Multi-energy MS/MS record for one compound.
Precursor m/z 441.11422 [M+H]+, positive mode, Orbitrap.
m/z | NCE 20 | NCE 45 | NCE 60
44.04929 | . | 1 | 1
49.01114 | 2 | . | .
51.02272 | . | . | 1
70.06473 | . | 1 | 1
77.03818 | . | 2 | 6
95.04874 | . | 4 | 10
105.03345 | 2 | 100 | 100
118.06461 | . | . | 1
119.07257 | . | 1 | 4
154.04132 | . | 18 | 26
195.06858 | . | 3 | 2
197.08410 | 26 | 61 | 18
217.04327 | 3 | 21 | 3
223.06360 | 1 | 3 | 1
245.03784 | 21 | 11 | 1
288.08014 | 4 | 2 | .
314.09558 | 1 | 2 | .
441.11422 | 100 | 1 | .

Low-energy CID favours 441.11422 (C22H22ClN4O2S+), whereas high-energy CID favours 105.03345 (C7H5O+).
1. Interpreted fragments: 245.03784 C12H9N2O2S+; 217.04327 C11H9N2OS+; 197.08410 C10H14ClN2+; 154.04132 C8H9ClN+; 105.03345 C7H5O+
2. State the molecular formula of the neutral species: C22H21ClN4O2S
3. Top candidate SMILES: O=C(Nc1nc(CC(=O)N2CCN(c3ccccc3Cl)CC2)cs1)c1ccccc1
